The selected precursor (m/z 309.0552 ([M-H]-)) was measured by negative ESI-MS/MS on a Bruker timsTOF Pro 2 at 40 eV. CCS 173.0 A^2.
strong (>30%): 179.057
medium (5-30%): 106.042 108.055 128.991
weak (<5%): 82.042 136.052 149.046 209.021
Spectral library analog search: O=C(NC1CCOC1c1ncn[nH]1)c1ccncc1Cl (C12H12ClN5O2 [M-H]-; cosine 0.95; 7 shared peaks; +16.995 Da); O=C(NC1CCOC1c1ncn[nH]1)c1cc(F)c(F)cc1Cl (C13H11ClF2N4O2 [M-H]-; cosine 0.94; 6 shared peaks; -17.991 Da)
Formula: C13H12ClFN4O2
Report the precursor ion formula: C13H11ClFN4O2-
Annotate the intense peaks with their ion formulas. 179.057 C7H7N4O2-, 136.052 C6H6N3O-, 128.991 C6H3ClF-, 108.055 C5H6N3-
Top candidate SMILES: n1cn[nH]c1C1OCCC1NC(=O)c1cccc(Cl)c1F
So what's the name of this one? 3-chloro-2-fluoro-N-[(2R,3S)-2-(1H-1,2,4-triazol-5-yl)oxolan-3-yl]benzamide
